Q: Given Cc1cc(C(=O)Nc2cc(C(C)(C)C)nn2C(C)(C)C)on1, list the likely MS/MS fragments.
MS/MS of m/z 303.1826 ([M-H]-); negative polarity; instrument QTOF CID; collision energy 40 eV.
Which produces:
78.023,0.05 104.024,0.02 105.033,0.04 138.103,0.03 146.072,0.07 147.080,0.02 148.088,0.04 150.102,0.03 161.096,0.96 162.104,1.00 164.082,0.19 218.167,0.74
